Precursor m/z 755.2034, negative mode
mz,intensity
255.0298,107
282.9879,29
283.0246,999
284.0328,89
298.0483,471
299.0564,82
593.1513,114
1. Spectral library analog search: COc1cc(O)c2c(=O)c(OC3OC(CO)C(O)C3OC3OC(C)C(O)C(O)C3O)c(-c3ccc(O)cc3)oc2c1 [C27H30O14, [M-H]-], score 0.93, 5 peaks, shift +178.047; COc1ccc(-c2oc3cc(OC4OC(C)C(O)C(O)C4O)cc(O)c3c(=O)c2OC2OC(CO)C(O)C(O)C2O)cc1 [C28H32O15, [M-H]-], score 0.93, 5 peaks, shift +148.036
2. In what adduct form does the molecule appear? [M-H]-
3. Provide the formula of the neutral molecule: C33H40O20
4. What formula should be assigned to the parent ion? C33H39O20-
5. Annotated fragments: 593.1513 C27H29O15-; 299.0564 C16H11O6-; 298.0483 C16H10O6-
6. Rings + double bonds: 14
7. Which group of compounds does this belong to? Phenylpropanoids and polyketides / Flavonoids
8. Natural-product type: Shikimates and Phenylpropanoids; Flavonoids; Flavonols
9. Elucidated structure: O1C(CO)C(O)C(O)C(OC2OCC(O)(CO)C2O)C1Oc1c(-c2ccc(OC3OC(CO)C(O)C(O)C3O)cc2)oc2cc(OC)cc(O)c2c1=O
10. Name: Complanatoside b
11. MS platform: Orbitrap ID-X
12. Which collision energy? merged NCE 15/20/60
